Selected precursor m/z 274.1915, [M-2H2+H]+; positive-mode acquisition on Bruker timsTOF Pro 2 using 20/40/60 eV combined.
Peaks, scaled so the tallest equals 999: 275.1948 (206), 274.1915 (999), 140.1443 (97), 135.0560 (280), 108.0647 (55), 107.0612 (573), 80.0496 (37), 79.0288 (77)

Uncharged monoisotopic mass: 277.2154. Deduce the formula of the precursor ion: C16H24N3O+. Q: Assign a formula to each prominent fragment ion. 107.0612 C6H7N2+; 80.0496 C5H6N+. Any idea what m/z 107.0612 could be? C6H7N2+. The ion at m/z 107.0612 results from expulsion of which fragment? C10H17NO. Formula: C16H27N3O. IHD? 5. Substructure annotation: alcohol, pyrrolidine, pyrimidine. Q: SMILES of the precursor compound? Cc1nc(N2CCC(CCO)C2)nc(C)c1CC(C)C.
